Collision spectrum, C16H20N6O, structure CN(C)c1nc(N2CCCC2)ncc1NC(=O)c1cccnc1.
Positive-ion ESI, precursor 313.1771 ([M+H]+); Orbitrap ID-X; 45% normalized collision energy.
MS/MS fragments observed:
Intense (30-100%) | 313.177 [C16H21N6O+] 207.148 [C10H17N5+] 203.116 [C10H13N5+] 106.028 [C6H4NO+]
Moderate (5-30%) | 295.167 [C16H19N6+] 267.135 [C14H15N6+] 242.103 [C12H12N5O+] 206.140 [C10H16N5+] 164.106 [C8H12N4+] 164.093 [C7H10N5+] 152.105 [C7H12N4+] 147.055
